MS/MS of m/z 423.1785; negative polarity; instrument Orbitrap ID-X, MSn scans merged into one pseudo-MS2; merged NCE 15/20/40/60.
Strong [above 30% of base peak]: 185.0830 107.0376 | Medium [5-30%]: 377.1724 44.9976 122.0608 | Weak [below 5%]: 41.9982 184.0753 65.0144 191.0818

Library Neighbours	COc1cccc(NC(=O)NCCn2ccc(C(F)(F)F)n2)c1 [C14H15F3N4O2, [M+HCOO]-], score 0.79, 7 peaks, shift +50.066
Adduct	[M+HCOO]-
Candidate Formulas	C20H22N6O2 (-0.3 ppm), C13H28F2N2O8 (-2.8 ppm), C25H27FS (-3.8 ppm); 41 CHNOPSFCl formulas within 5 ppm
Formula	C20H22N6O2
Fragments	377.1724 C20H21N6O2-; 185.0830 C10H9N4-; 122.0608 C7H8NO-; 107.0376 C6H5NO-
Smiles	COc1ccccc1NC(=O)NCCn1nc(-c2cnccn2)cc1C1CC1
